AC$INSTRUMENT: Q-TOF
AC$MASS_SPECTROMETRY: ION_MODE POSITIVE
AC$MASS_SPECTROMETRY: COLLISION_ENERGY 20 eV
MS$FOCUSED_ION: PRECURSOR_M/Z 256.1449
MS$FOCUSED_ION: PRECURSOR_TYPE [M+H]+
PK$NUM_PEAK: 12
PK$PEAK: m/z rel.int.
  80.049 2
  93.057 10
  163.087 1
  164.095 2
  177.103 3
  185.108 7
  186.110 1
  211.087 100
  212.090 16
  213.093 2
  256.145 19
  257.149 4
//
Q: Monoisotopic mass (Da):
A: 255.1372
Q: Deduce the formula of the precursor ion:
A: C15H18N3O+
Q: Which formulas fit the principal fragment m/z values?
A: 211.087 C13H11N2O+, 185.108 C12H13N2+, 93.057 C6H7N+
Q: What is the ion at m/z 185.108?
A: C12H13N2+
Q: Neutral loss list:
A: C2H7N (dimethylamine or ethylamine) to 211.087
Q: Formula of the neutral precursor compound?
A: C15H17N3O
Q: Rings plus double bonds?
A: 9
Q: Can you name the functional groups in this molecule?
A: amide, aniline nitrogen, benzene ring, pyridine
Q: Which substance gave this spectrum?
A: N-ethyl-4-{[(pyridin-4-yl)methyl]amino}benzamide
Q: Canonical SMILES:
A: CCNC(=O)c1ccc(NCc2ccncc2)cc1
